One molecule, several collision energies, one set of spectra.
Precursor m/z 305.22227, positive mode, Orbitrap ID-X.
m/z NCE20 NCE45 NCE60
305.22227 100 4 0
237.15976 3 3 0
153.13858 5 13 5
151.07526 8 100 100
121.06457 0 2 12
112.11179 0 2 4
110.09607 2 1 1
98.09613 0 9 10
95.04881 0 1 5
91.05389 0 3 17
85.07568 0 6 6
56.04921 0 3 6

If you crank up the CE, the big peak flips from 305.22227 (C18H29N2O2+) to 151.07526 (C9H11O2+).
1. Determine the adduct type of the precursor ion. [M+H]+
2. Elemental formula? C18H28N2O2
3. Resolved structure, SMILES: COc1cc(CN2CCN(C3CCCC3)CC2)cc(OC)c1
